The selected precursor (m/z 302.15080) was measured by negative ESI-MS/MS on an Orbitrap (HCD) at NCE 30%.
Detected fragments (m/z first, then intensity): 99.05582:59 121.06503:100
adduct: [M-H]-
neutral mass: 303.1583
candidate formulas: C16H21N3O3 (-0.7 ppm), C11H22ClN7O (+2.1 ppm), C11H24F3N3OS (-3.8 ppm); 12 CHNOPSFCl formulas within 5 ppm
formula: C16H21N3O3
fragments: 99.05582 C4H7N2O-
rdbe: 8
smiles: CCc1cccc2c1OCCC2NC(=O)N1CCNC(=O)C1
